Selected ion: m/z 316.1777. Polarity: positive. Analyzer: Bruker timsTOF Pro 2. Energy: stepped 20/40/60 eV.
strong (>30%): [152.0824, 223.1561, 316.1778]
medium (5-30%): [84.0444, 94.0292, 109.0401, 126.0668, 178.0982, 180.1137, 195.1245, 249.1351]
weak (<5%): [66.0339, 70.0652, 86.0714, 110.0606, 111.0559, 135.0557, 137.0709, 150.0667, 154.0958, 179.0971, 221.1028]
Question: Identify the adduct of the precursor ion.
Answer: [M+H]+
Question: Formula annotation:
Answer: C16H21N5O2
Question: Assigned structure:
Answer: CCOc1cc(C)nc(N2CCN(C(=O)c3ccc[nH]3)CC2)n1
Question: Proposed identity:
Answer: 4-ethoxy-6-methyl-2-[4-(1H-pyrrole-2-carbonyl)piperazin-1-yl]pyrimidine
